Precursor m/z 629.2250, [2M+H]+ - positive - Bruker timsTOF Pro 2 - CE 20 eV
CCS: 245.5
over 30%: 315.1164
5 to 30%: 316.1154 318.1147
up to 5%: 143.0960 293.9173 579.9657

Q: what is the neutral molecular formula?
C14H19FN2O3S
Propose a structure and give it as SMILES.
CC1CN(C(=O)C(C)S(=O)(=O)c2ccc(F)cc2)CCN1
Name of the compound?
2-(4-fluorobenzenesulfonyl)-1-(3-methylpiperazin-1-yl)propan-1-one
